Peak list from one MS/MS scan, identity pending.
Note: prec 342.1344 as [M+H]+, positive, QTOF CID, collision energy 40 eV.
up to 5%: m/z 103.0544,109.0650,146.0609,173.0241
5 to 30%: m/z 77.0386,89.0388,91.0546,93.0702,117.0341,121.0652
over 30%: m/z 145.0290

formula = C19H19NO5
smiles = c1(=O)oc(C(=O)N2CCC3(CC2)CC3C(=O)OC)cc2ccccc12
